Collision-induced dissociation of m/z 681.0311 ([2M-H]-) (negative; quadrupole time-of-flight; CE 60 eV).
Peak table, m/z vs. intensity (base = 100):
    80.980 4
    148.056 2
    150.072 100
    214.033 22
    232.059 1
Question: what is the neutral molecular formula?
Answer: C14H12FNO4S2
Question: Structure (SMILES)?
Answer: O=C(O)c1csc(S(=O)(=O)N2CCCc3ccc(F)cc32)c1
Question: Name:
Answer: 5-[(7-fluoro-1,2,3,4-tetrahydroquinolin-1-yl)sulfonyl]thiophene-3-carboxylic acid
